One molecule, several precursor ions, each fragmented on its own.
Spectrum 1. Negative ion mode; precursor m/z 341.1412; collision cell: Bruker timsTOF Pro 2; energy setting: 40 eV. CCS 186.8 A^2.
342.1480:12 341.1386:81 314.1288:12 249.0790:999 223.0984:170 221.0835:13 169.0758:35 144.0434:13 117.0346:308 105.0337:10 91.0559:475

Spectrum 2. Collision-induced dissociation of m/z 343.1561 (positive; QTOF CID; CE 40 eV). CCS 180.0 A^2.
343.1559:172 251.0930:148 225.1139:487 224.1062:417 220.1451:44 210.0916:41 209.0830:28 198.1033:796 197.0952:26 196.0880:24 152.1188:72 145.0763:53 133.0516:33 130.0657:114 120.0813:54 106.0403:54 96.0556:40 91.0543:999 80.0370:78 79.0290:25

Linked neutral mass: 342.1485 from 341.1412 as [M-H]-, 342.1488 from 343.1561 as [M+H]+
1. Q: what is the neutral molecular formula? C21H18N4O
2. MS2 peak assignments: from the [M-H]- precursor, 249.0790 C14H9N4O-; 223.0984 C13H11N4-; 117.0346 C8H5O-; 91.0559 C7H7-
3. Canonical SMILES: Cc1ccc(-c2nc3ncccn3c2NC(=O)Cc2ccccc2)cc1
